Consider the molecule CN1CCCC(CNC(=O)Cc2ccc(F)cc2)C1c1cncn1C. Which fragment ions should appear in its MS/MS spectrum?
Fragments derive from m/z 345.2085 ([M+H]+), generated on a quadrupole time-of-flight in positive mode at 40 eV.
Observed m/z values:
(83.0616,254) [C4H7N2+]
(94.0663,89)
(95.0624,369)
(108.0816,53)
(109.0457,246) [C7H6F+]
(109.0768,63)
(110.0974,999) [C7H12N+]
(120.0815,63)
(123.0926,72)
(135.0926,314)
(149.1082,319)
(161.1081,380)
(178.1347,764)
(180.1502,82)
(192.1501,70) [C11H18N3+]
(314.1673,240) [C18H21FN3O+]
